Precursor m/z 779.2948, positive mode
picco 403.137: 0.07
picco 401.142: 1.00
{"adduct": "[2M+Na]+", "formula": "C21H22N4OS", "precursor_ion": "C42H44N8NaO2S2+", "instrument": "Bruker timsTOF Pro 2", "collision_energy": "20 eV", "ccs": "274.1"}
